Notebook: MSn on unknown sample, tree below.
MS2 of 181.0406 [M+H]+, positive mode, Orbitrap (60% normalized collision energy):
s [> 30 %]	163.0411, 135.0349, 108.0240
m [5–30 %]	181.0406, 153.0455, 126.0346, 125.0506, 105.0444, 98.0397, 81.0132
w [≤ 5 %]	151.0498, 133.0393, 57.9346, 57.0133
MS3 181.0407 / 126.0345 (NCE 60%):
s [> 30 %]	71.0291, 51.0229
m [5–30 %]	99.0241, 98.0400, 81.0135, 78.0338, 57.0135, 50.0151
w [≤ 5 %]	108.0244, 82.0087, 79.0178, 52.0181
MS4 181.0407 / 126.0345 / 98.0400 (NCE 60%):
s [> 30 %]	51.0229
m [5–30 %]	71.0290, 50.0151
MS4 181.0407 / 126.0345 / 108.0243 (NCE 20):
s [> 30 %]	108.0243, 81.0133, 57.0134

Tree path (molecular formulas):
C8H6FN2O2+, minus C2HNO gives C6H5FNO+, minus CO gives C5H5FN+
C8H6FN2O2+, minus C2HNO gives C6H5FNO+, minus H2O gives C6H3FN+
Formula	C8H5FN2O2
Smiles	O=C(O)c1cc(F)cc2[nH]cnc12
